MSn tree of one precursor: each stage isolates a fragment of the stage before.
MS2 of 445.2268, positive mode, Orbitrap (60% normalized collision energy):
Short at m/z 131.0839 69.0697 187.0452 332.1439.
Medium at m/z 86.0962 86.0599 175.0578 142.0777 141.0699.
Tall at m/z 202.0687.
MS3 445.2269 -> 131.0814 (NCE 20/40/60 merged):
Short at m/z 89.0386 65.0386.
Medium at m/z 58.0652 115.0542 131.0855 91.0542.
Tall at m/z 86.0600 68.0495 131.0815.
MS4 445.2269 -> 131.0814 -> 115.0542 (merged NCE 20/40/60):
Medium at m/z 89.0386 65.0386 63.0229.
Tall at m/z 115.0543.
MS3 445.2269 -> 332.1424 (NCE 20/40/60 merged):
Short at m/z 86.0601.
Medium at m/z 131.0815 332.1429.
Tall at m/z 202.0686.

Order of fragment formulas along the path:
C23H33N4O3S+ -(C18H22N2OS)-> C5H11N2O2+
C23H33N4O3S+ -(C6H11NO)-> C17H22N3O2S+
{"adduct": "[M+H]+", "formula": "C23H32N4O3S", "smiles": "Cc1ncsc1-c1ccc(C(C)NC(=O)C2CC(O)CN2C(=O)C(N)C(C)(C)C)cc1", "name": "E3 ligase Ligand 1A"}
